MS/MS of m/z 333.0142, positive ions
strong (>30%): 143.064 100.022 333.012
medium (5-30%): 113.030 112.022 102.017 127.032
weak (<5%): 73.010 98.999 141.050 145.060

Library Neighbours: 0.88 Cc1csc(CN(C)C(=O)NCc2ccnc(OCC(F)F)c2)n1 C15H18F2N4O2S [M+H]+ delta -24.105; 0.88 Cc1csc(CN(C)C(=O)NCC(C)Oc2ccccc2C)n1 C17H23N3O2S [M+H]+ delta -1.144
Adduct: [M+H]+
Neutral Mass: 332.0056
Formula: C12H13ClN2O3S2
Fragments: 143.064 C6H11N2S+; 127.032 C5H7N2S+; 113.030 C5H7NS+; 112.022 C5H6NS+; 100.022 C4H6NS+
Smiles: Cc1ncsc1CN(C)S(=O)(=O)c1cccc(Cl)c1O
Instrument: Bruker timsTOF Pro 2
Collision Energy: 20/40/60 eV combined
Ccs: 169.4
